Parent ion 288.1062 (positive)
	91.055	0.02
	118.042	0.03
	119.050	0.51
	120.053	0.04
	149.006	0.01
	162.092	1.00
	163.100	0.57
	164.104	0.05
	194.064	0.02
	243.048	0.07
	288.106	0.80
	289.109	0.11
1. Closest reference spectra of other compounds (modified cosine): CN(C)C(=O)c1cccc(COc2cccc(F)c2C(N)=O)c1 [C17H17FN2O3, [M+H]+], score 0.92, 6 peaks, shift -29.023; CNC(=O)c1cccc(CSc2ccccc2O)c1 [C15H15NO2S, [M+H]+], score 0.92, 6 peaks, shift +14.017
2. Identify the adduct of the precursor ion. [M+H]+
3. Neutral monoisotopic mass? 287.0980
4. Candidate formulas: C8H19ClFN5OS (+2.2 ppm), C16H17NO2S (+3.2 ppm), C8H13F4N5O2 (-5.6 ppm), C9H14FN7OS (+8.6 ppm), C11H15F2N5S (-9.4 ppm); 30 CHNOPSFCl formulas within 10 ppm
5. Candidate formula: C16H17NO2S
6. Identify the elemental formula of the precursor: C16H18NO2S+
7. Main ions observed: 163.100 C10H13NO+, 162.092 C10H12NO+, 119.050 C8H7O+
8. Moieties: amide; phenol; thioether; benzene ring
9. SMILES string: c1(SCc2cccc(C(=O)N(C)C)c2)ccc(O)cc1
10. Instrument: Bruker timsTOF Pro 2
11. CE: 20 eV
12. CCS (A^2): 163.0
